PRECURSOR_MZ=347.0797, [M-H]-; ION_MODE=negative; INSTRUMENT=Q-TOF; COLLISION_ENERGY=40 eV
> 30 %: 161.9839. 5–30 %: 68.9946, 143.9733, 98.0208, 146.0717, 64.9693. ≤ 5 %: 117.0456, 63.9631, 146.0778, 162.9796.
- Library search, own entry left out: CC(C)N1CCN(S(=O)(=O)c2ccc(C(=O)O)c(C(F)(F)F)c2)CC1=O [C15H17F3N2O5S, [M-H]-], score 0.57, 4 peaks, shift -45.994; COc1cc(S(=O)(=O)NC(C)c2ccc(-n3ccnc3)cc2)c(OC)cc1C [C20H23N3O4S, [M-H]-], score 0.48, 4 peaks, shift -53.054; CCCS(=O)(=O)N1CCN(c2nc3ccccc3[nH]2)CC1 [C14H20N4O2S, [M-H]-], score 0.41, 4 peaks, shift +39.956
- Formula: C13H15F3N4O2S
- Best-matching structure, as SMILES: O=S(=O)(NCc1nc2ccccc2n1C1CC1)NCC(F)(F)F
- Which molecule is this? {[(1-cyclopropyl-1H-1,3-benzodiazol-2-yl)methyl]sulfamoyl}(2,2,2-trifluoroethyl)amine
